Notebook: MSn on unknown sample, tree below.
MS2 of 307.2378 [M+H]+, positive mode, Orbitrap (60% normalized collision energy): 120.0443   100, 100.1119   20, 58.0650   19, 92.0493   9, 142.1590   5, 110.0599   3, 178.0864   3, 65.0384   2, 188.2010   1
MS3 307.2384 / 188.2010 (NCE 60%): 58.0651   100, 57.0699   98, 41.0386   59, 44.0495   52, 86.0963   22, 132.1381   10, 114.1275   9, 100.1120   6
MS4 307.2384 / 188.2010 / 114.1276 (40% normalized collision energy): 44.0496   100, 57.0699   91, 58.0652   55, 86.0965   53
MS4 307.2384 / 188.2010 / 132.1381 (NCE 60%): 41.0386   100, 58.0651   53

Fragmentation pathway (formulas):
C18H31N2O2+, minus C7H5NO gives C11H26NO+, minus C4H10O gives C7H16N+
C18H31N2O2+, minus C7H5NO gives C11H26NO+, minus C4H8 gives C7H18NO+
- Neutral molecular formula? C18H30N2O2
- Name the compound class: Benzenoids > Benzene and substituted derivatives > Benzoic acids and derivatives
- Identity: butacaine
- Give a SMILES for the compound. C(COC(=O)c1ccc(N)cc1)CN(CCCC)CCCC
